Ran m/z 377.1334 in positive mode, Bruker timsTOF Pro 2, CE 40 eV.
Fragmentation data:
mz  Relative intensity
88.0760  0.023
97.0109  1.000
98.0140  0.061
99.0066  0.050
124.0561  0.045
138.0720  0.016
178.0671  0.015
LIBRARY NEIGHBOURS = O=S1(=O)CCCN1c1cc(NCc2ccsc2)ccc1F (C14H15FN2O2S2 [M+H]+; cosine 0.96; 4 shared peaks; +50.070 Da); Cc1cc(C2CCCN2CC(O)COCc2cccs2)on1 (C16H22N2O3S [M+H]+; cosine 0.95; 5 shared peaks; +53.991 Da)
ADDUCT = [M+H]+
CANDIDATE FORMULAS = C20H25O3PS (-0.2 ppm), C13H20F4N2O6 (+1.0 ppm), C19H21FN2O3S (+1.1 ppm), C10H21FN4O10 (+5.2 ppm), C16H22ClF5O2 (+8.7 ppm); 129 CHNOPSFCl formulas within 10 ppm
FORMULA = C19H21FN2O3S
FRAGMENTS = 124.0561 C7H7FN+; 97.0109 C5H5S+
SMILES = Fc1ccccc1N1CC(C(=O)N(CCOC)Cc2cccs2)CC1=O
